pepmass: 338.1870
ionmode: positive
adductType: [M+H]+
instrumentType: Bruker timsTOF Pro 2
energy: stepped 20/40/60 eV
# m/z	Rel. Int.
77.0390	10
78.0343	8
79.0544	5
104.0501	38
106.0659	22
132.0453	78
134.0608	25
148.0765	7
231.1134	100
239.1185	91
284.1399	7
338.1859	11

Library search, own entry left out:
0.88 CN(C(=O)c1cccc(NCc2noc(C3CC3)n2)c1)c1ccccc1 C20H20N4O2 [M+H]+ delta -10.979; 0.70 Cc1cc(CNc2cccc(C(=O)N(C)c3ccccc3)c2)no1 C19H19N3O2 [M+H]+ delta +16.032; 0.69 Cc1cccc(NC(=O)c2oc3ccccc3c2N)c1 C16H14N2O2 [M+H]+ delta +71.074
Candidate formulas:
C13H23N9S (0.0 ppm), C20H23N3O2 (+2.1 ppm), C15H21F2N7 (-8.7 ppm); 30 CHNOPSFCl formulas within 10 ppm
Elemental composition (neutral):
C20H23N3O2
What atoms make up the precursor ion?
C20H24N3O2+
Main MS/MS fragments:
239.1185 C15H15N2O+, 231.1134 C13H15N2O2+, 134.0608 C8H8NO+, 132.0453 C8H6NO+, 106.0659 C7H8N+, 104.0501 C7H6N+, 78.0343 C5H4N+, 77.0390 C6H5+
Assign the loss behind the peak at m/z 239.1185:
C5H9NO
What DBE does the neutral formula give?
11
Which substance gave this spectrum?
3-({[(cyclopropylmethyl)carbamoyl]methyl}amino)-N-methyl-N-phenylbenzamide
Report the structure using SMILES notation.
c1ccccc1N(C)C(=O)c1cccc(NCC(=O)NCC2CC2)c1
